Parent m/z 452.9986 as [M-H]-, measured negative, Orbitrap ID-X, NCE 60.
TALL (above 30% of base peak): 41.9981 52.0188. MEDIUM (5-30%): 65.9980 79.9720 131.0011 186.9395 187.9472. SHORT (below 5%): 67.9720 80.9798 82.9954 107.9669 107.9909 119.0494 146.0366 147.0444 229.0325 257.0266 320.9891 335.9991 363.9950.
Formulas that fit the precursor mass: C11H14F3N2O10PS (0.0 ppm), C10H16ClF5N2O6S2 (+0.1 ppm), C18H15ClN2O6S2 (-0.3 ppm), C16H12Cl2F4N4OS (+3.0 ppm); 213 CHNOPSFCl formulas within 5 ppm
Composition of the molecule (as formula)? C18H15ClN2O6S2
Formula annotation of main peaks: 79.9720 C4S-; 65.9980 C3NO-; 52.0188 C3H2N-
What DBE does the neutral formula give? 12
Compound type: Organoheterocyclic compounds / Benzodioxoles
Functional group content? ketone; sulfonamide; benzene ring; thiophene; aryl chloride
Structure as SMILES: Cc1cc2c(cc1CC(=O)c1sccc1S(=O)(=O)Nc1onc(C)c1Cl)OCO2
Any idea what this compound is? Sitaxsentan
